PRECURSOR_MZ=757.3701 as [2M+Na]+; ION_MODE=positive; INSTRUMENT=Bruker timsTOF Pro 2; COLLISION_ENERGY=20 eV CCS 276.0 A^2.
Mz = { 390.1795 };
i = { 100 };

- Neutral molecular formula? C21H25N3O3
- Equivalents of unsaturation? 11
